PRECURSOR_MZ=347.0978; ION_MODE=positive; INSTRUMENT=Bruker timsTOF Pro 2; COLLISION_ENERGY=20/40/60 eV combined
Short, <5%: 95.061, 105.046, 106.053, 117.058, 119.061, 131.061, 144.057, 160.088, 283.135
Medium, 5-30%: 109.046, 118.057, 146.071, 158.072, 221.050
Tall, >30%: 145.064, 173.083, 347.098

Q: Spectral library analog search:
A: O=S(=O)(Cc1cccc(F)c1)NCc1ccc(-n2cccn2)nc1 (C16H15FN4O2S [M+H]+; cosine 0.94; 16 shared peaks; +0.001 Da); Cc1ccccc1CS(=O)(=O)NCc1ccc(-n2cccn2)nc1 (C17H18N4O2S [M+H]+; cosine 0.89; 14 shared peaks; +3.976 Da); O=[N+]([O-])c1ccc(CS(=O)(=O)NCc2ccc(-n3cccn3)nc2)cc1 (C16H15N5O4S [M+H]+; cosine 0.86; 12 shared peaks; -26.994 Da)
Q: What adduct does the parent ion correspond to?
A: [M+H]+
Q: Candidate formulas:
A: C17H21Cl2FO2 (+0.8 ppm), C16H15FN4O2S (+1.6 ppm), C18H16ClFN2O2 (+6.0 ppm), C13H16F6N2S (-9.6 ppm); 102 CHNOPSFCl formulas within 10 ppm
Q: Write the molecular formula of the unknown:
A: C16H15FN4O2S
Q: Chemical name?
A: 1-(2-fluorophenyl)-N-{[6-(1H-pyrazol-1-yl)pyridin-3-yl]methyl}methanesulfonamide
Q: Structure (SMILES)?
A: n1cc(CNS(=O)(=O)Cc2ccccc2F)ccc1-n1cccn1
